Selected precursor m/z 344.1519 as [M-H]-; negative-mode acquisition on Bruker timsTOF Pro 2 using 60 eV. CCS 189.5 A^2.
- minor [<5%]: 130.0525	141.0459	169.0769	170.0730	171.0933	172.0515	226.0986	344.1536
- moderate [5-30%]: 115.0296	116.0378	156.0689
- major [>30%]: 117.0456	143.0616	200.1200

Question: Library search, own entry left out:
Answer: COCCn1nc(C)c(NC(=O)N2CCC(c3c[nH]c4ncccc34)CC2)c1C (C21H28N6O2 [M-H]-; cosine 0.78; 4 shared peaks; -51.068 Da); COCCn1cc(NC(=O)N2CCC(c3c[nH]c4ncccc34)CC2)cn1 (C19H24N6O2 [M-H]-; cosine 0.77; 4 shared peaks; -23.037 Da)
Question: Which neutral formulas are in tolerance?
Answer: C20H19N5O (+0.6 ppm), C12H20F5N5O (+1.1 ppm), C20H24FNOS (+8.4 ppm), C18H29Cl2NO (-10.0 ppm); 49 CHNOPSFCl formulas within 10 ppm
Question: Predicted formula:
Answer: C20H19N5O
Question: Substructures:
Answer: amide, pyridine, piperidine
Question: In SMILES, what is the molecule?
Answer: O=C(c1ccc2cc[nH]c2n1)N1CCC(c2c[nH]c3ncccc23)CC1
Question: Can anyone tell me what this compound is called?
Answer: 4-{1H-pyrrolo[2,3-b]pyridin-3-yl}-1-{1H-pyrrolo[2,3-b]pyridine-6-carbonyl}piperidine
